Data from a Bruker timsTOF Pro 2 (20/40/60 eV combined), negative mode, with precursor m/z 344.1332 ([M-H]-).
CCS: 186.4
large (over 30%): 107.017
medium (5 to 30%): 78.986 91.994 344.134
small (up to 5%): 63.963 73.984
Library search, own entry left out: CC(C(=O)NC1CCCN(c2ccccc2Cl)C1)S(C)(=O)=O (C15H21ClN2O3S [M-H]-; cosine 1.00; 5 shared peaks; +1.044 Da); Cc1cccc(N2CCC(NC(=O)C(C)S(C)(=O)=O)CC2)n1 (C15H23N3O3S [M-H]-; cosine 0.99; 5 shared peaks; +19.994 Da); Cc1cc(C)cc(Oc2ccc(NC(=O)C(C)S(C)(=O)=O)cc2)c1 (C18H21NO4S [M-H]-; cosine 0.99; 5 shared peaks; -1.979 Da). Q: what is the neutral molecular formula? C19H23NO3S. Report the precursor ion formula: C19H22NO3S-. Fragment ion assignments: 107.017 C3H7O2S-; 91.994 C2H4O2S-; 78.986 CH3O2S-. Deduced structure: CC(C(=O)NC(CCc1ccccc1)c1ccccc1)S(C)(=O)=O. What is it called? N-(1,3-diphenylpropyl)-2-methanesulfonylpropanamide.
